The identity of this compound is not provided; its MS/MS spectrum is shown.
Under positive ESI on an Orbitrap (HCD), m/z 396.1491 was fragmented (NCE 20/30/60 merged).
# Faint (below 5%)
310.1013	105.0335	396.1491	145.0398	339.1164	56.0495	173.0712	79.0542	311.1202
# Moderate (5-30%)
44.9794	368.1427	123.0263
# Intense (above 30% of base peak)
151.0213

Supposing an [M+H]+ ion, M works out to 396.1491 - 1.0073 = 395.1418 Da.
63 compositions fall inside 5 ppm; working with C20H21N5O2S (+0.6 ppm; RDBE 13).
Fragment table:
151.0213 C8H7OS+, loss of C12H15N5O
123.0263 C7H7S+, loss of C13H15N5O2
105.0335 C7H5O+, loss of C13H17N5OS; benzoyl
44.9794 CHS+, loss of C19H21N5O2
Record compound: 3-methyl-6-{4-[2-(methylsulfanyl)benzoyl]piperazin-1-yl}-3,4-dihydro-1,2,3-benzotriazin-4-one [C20H21N5O2S] CSc1ccccc1C(=O)N1CCN(c2ccc3nnn(C)c(=O)c3c2)CC1
Caveat: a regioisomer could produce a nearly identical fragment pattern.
